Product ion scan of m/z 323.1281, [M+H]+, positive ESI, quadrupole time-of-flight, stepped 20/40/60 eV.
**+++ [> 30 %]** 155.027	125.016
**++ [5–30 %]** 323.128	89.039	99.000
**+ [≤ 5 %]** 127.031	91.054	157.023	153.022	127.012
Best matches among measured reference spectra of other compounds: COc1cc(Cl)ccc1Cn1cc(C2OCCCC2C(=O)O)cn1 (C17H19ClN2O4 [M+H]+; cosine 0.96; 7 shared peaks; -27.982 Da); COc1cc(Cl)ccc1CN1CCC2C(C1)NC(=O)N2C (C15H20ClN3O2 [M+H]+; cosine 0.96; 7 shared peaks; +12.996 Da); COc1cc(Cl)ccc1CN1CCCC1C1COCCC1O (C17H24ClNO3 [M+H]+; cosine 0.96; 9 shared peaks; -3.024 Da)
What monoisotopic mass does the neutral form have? 322.1197
Which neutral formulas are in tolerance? C8H21F2N4O5P (-2.9 ppm), C15H19ClN4O2 (+3.6 ppm), C15H18F4O3 (+5.0 ppm), C20H19ClN2 (-8.9 ppm), C11H21F3O7 (-9.7 ppm); 59 CHNOPSFCl formulas within 10 ppm
State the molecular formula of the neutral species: C15H19ClN4O2
Fragment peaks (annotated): 155.027 C8H8ClO+; 125.016 C7H6Cl+; 99.000 C5H4Cl+; 89.039 C7H5+
Substructures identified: alcohol; methoxy; tertiary amine; benzene ring; pyrrolidine; aryl chloride
Suggested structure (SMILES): COc1cc(Cl)ccc1CN1CCC(O)(Cn2ccnn2)C1
What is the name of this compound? 1-[(4-chloro-2-methoxyphenyl)methyl]-3-[(1H-1,2,3-triazol-1-yl)methyl]pyrrolidin-3-ol
